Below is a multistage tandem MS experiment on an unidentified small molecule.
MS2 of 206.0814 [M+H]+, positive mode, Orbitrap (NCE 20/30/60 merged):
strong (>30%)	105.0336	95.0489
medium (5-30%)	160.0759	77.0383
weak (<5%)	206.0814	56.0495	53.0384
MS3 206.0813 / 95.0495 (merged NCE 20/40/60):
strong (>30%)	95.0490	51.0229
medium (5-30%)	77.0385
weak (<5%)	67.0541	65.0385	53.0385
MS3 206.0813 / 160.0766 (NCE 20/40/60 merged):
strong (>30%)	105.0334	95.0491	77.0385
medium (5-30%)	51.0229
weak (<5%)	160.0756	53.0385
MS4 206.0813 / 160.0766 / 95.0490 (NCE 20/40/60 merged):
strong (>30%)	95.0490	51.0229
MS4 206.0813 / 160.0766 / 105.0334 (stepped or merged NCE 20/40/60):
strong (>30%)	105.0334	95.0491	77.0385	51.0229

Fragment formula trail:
C11H12NO3+, minus CH2O2 gives C10H10NO+, minus C3H5N gives C7H5O+
Q: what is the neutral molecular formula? C11H11NO3. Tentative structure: O=C(O)C1CCN1C(=O)c1ccccc1.
